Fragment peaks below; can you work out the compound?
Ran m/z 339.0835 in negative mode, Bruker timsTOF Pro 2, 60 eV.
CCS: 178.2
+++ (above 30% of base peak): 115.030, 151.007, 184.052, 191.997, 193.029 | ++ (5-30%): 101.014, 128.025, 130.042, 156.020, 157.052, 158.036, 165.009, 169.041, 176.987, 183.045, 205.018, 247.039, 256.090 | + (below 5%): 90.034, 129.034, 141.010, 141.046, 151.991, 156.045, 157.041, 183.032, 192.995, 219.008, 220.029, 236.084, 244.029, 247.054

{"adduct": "[M-H]-", "fragments": "247.039 C11H8ClN4O-; 193.029 C8H6ClN4-; 184.052 C10H6N3O-; 183.032 C9H3N4O-; 157.052 C8H5N4-", "formula": "C15H15ClF2N4O", "rdbe": "9", "smiles": "c1ncn(-c2ccc(NC(=O)C3CCC(F)(F)CC3)cc2Cl)n1"}
